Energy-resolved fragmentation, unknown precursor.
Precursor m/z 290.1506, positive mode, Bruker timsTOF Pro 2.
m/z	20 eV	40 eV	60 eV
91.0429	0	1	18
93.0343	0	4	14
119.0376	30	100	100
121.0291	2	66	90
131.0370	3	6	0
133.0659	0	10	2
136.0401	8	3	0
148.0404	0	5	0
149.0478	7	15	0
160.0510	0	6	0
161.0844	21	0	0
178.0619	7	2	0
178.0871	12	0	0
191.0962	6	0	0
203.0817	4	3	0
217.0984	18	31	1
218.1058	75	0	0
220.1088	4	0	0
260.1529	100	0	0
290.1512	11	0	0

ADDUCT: [M+H]+
FRAGMENTS: 93.0343 C6H5O+
FORMULA: C15H19N3O3
SMILES: CC(C)Oc1ccc(-c2nonc2NC(=O)C(C)C)cc1
